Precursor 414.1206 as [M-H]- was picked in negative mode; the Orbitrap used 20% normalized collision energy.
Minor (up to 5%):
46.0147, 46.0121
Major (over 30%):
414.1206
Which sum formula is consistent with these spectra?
C20H19F2N5OS
Rings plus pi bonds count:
13
